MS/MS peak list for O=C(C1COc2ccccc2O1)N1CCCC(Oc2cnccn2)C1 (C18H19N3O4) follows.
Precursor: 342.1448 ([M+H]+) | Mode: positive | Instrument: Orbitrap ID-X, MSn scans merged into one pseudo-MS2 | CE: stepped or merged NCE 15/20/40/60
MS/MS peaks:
TALL [above 30% of base peak]: [84.0807 135.0442 246.1125]
MEDIUM [5-30%]: [43.0179 55.0178 56.0495 79.0542 107.0492 138.0915 218.1177 342.1443]
SHORT [below 5%]: [81.0334]
